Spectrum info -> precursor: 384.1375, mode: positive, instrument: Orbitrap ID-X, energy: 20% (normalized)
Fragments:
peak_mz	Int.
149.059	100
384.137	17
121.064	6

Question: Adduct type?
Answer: [M+H]+
Question: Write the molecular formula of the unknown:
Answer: C20H21N3O3S
Question: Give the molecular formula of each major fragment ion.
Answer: 149.059 C9H9O2+
Question: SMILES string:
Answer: CCOc1ccccc1C(=O)N1CCC(c2nnc(-c3ccsc3)o2)CC1
